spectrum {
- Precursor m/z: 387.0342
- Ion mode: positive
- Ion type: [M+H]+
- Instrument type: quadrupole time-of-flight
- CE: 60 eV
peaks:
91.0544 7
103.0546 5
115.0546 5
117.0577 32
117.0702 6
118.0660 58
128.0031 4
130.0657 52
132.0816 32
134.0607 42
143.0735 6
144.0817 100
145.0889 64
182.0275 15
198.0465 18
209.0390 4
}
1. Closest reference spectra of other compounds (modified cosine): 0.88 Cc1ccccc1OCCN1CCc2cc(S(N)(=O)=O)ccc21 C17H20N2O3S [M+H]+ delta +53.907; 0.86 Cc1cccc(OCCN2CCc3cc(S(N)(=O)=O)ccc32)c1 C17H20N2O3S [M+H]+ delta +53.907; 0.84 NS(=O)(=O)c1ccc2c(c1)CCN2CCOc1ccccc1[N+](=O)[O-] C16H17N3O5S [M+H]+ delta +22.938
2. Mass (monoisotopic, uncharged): 386.0259
3. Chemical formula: C16H16Cl2N2O3S
4. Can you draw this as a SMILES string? NS(=O)(=O)c1ccc2c(c1)CCN2CCOc1c(Cl)cccc1Cl
